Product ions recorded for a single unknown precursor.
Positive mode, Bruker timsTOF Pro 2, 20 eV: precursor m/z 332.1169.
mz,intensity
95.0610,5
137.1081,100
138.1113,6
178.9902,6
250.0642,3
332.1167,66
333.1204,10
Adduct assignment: [M+H]+
Formula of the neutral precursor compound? C17H18ClN3O2
Structure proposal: CC(C)C(NC(=O)c1c(Cl)oc2ccccc12)c1cnn(C)c1
